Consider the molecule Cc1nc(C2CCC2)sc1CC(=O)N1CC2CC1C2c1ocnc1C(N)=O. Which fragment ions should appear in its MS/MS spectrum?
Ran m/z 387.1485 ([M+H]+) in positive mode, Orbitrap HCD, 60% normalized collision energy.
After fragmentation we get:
HIGH (> 30 %): [138.0378 [C7H8NS+]	139.0457 [C7H9NS+]	151.0509 [C7H7N2O2+]	152.0349	166.0330 [C8H8NOS+]]
MID (5–30 %): [108.0448 [C6H6NO+]	134.0241 [C7H4NO2+]	149.0427 [C9H9S+]]
